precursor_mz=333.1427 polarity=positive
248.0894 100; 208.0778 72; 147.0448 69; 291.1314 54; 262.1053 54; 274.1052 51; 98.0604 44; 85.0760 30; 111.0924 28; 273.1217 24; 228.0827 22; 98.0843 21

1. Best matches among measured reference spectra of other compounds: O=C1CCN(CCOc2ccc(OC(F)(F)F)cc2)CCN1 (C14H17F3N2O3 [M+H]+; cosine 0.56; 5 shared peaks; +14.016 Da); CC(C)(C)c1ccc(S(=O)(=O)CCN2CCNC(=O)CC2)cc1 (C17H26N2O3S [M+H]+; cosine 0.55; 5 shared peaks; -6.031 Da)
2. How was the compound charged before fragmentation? [M+H]+
3. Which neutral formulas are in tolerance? C15H19F3N2O3 (+1.9 ppm), C17H20N2O5 (-5.4 ppm), C13H16F4N6 (-5.5 ppm), C11H26Cl2N4O3 (-8.3 ppm), C10H17F5N6O (-9.0 ppm); 60 CHNOPSFCl formulas within 10 ppm
4. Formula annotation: C15H19F3N2O3
5. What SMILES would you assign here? O=C1CCN(CC(O)COc2ccccc2C(F)(F)F)CCN1
6. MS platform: Bruker timsTOF Pro 2
7. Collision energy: 40 eV
8. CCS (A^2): 169.4
